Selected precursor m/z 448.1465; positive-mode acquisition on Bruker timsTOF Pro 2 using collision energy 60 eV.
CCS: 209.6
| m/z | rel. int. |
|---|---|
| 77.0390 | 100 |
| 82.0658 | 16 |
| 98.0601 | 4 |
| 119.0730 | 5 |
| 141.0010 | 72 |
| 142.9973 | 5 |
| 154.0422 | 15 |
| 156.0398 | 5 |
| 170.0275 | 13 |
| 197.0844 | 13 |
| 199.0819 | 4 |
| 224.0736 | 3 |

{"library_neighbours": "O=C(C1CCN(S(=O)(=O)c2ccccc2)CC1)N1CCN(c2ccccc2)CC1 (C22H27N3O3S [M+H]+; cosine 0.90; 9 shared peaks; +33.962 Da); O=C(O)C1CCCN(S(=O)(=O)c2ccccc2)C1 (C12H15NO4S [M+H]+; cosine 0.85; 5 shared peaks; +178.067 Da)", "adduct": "[M+H]+", "formula": "C22H26ClN3O3S", "fragments": "141.0010 C6H5O2S+; 82.0658 C5H8N+; 77.0390 C6H5+", "smiles": "O=C(C1CCN(S(=O)(=O)c2ccccc2)CC1)N1CCN(c2cccc(Cl)c2)CC1"}
